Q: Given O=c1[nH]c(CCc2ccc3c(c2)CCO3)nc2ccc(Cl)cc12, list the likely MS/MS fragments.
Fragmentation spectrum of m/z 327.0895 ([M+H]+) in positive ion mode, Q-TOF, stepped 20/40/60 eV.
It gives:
strong (>30%): 133.0652
medium (5-30%): 327.0900 105.0700 79.0543
weak (<5%): 77.0387 103.0545
CCS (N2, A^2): 174.3
